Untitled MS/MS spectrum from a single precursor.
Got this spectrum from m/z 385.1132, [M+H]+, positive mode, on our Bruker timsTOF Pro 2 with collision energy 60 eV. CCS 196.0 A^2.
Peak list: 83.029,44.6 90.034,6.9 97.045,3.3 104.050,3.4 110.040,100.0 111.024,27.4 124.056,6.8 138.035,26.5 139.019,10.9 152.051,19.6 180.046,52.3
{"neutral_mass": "384.1056", "formula": "C19H17FN4O2S", "rdbe": "13", "groups": "amide, benzene ring, aryl fluoride", "smiles": "CC(=O)Nc1ccc(F)c(C(=O)Nc2nnc(-c3ccc(C)cc3C)s2)c1"}
